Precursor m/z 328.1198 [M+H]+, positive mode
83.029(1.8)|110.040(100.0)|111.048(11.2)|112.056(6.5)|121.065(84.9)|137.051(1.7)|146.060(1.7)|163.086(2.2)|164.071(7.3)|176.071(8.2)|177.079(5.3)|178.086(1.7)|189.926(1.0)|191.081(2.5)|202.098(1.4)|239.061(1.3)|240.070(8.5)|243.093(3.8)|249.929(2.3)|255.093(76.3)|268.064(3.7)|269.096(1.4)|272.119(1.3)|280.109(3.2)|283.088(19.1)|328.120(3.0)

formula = C16H14FN5O2
precursor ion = C16H15FN5O2+
fragments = 164.071 C9H10NO2+; 121.065 C8H9O+
groups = amide, methoxy, benzene ring, aryl fluoride
smiles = COc1cccc(CNC(=O)c2nnn(-c3ccc(F)cc3)n2)c1
instrument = Orbitrap ID-X
collision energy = NCE 20
